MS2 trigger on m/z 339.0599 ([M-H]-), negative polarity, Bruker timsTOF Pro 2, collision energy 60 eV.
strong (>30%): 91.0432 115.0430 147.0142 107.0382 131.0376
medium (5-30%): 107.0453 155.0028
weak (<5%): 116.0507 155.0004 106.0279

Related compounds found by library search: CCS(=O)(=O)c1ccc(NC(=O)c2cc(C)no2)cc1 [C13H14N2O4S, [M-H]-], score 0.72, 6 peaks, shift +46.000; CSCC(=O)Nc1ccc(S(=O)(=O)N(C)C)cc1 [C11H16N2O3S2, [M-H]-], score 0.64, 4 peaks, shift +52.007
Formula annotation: C13H16N4O3S2
Note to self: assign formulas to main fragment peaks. 91.0432 C6H5N-
SMILES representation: CCN(CC)S(=O)(=O)c1ccc(NC(=O)c2cnns2)cc1
